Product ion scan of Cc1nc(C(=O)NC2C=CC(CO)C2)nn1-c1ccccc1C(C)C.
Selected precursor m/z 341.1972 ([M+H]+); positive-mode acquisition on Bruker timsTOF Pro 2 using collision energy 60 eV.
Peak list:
# Strong
77.039 [C6H5+] 91.055 [C7H7+] 158.097 228.114 [C13H14N3O+]
# Medium
79.054 [C6H7+] 115.055 117.058 118.066 119.061 131.061 133.084 143.071 144.075 158.077 159.094 170.071 [C10H8N3+]
CCS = 185.9
